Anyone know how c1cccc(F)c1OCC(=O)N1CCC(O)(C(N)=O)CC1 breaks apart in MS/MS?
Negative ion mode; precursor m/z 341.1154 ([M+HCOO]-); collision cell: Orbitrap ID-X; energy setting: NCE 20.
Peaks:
44.9980 34
111.0255 16 C6H4FO-
148.0408 2 C8H6NO2-
168.0471 3 C8H7FNO2-
295.1112 100 C14H16FN2O4-
